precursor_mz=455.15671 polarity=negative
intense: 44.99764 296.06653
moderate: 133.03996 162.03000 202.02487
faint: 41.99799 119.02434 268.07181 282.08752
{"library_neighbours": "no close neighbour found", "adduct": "[M+HCOO]-", "candidate_formulas": "C21H22N4O5 (-1.2 ppm), C12H21F3N10OS (+3.0 ppm), C14H28F2O11 (-3.6 ppm), C15H27ClN4O7 (+4.1 ppm), C17H29F2N2O3PS (-4.8 ppm); 74 CHNOPSFCl formulas within 5 ppm", "formula": "C21H22N4O5", "fragments": "296.06653 C15H10N3O4-, 162.03000 C7H4N3O2-, 44.99764 CHO2-", "smiles": "CC(C)(C)NC(=O)Cn1c(=O)n(Cc2ccc3c(c2)OCO3)c(=O)c2ncccc21", "instrument": "Orbitrap ID-X", "collision_energy": "NCE 60"}
